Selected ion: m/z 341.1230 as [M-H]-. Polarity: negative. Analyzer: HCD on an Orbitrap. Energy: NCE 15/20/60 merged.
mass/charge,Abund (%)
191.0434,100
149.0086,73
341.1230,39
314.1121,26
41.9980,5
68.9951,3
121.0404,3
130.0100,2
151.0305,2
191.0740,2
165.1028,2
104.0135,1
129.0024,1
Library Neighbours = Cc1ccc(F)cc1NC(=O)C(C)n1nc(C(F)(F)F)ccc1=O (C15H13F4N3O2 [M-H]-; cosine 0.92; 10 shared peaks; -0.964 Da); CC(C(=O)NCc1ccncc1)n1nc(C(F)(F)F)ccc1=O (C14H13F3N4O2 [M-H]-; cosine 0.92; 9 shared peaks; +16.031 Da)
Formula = C15H17F3N4O2
Smiles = C1CCCCC1(C#N)NC(=O)C(C)n1nc(C(F)(F)F)ccc1=O
Name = N-(1-cyanocyclohexyl)-2-[6-oxo-3-(trifluoromethyl)-1,6-dihydropyridazin-1-yl]propanamide
